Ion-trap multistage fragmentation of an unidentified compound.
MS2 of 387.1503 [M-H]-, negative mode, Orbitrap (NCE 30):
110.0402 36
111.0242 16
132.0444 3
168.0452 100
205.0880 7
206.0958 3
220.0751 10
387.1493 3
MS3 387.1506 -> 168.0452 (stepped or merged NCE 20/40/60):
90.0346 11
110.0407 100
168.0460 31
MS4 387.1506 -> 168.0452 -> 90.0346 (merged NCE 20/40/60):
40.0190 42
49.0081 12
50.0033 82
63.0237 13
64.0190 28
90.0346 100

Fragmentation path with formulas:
C24H20FN2O2- -(C13H14FNO)-> C11H6NO-
FORMULA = C24H21FN2O2
SMILES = O=C(COc1ccc(F)cc1)NCC(c1ccccc1)c1c[nH]c2ccccc12
